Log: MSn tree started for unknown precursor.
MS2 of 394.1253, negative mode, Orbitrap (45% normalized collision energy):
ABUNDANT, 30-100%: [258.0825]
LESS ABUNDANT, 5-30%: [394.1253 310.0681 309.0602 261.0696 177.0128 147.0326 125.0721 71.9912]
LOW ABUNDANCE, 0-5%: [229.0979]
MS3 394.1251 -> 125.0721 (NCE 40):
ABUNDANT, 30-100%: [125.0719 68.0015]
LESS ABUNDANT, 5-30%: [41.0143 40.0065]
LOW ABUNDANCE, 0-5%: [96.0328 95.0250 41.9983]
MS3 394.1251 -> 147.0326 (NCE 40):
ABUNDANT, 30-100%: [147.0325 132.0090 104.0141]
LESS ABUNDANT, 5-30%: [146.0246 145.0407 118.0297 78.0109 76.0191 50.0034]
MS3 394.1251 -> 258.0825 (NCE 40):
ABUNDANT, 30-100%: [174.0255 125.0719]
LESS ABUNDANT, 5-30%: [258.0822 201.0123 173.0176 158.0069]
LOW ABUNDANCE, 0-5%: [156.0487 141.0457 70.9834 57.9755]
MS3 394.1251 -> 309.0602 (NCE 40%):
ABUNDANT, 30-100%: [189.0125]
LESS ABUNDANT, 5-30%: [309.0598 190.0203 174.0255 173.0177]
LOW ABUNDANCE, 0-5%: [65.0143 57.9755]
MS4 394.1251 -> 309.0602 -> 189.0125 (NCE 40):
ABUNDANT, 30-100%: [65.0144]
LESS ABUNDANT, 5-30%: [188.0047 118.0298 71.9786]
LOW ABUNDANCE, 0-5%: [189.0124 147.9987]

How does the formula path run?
C18H24N3O3S2- -(C4H10NO2S)-> C14H14N2OS-
What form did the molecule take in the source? [M-H]-
What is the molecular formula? C18H25N3O3S2
Proposed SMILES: CCC(C)C(=O)Nc1nc(-c2ccc(S(=O)(=O)N(CC)CC)cc2)cs1
Identity: FASN-IN-1
